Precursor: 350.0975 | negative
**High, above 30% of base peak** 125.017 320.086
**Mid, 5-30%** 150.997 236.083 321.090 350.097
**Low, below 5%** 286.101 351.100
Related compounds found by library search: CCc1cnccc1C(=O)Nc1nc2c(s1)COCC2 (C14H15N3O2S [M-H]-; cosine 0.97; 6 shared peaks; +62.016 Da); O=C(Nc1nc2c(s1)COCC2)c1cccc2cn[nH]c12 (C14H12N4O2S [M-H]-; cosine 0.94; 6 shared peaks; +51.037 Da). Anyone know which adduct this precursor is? [M-H]-. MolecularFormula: C19H17N3O2S. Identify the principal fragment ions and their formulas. 320.086 C18H14N3OS-, 150.997 C6H3N2OS-, 125.017 C5H5N2S-. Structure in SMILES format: Cc1c(C(=O)Nc2nc3c(s2)COCC3)cccc1-c1ccccn1. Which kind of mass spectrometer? Bruker timsTOF Pro 2. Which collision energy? stepped 20/40/60 eV. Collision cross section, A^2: 203.6.
